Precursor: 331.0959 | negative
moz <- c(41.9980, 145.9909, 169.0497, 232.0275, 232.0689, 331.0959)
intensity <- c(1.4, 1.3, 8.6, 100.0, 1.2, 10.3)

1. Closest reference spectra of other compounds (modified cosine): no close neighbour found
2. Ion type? [M-H]-
3. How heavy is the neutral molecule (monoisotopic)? 332.1042
4. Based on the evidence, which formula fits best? C13H20N2O6S
5. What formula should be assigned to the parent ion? C13H19N2O6S-
6. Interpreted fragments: 232.0275 C8H10NO5S-
7. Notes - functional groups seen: ester; sulfonamide; urea; furan
8. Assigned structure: CCCCNC(=O)NS(=O)(=O)c1ccc(C(=O)OC(C)C)o1
9. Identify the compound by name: isopropyl 5-({[(butylamino)carbonyl]amino}sulfonyl)-2-furoate
10. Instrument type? Orbitrap ID-X
11. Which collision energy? NCE 30
